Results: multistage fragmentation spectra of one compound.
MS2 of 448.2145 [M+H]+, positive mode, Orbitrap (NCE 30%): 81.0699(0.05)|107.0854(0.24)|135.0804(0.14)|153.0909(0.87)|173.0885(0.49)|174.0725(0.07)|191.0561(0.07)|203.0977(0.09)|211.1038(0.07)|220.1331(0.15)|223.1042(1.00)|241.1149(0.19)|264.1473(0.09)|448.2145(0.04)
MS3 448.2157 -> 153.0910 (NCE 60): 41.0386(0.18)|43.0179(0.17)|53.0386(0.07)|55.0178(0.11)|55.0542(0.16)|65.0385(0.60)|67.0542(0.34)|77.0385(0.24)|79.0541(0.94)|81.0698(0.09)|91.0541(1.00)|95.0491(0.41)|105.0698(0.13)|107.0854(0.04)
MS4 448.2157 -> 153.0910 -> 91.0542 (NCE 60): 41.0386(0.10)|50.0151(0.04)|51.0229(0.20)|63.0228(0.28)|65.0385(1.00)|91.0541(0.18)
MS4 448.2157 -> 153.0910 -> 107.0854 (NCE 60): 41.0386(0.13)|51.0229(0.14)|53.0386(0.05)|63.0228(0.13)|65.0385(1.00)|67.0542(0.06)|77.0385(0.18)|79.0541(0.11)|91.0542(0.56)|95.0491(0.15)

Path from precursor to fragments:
C22H28F2N5O3+ -(C13H15F2N5O)-> C9H13O2+ -(C2H6O2)-> C7H7+
C22H28F2N5O3+ -(C13H15F2N5O)-> C9H13O2+ -(CH2O2)-> C8H11+
formula: C22H27F2N5O3
smiles: c1(C(C)(F)F)ccc(Cn2cc(CCNC(=O)C34CCC(C(=O)O)(CC3)CC4)nn2)nc1
